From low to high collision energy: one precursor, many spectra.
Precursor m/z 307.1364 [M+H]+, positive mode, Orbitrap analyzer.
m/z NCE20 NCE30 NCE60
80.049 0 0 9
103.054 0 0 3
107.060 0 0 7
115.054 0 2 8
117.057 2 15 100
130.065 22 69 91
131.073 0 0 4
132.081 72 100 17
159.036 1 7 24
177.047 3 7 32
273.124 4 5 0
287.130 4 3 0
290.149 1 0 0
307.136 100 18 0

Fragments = 159.036 C6H5F2N2O+; 132.081 C9H10N+; 130.065 C9H8N+
Formula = C15H16F2N4O
Smiles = Cn1nc(C(=O)NC(c2cccnc2)C2CC2)cc1C(F)F
Name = N-[cyclopropyl(pyridin-3-yl)methyl]-5-(difluoromethyl)-1-methyl-1H-pyrazole-3-carboxamide
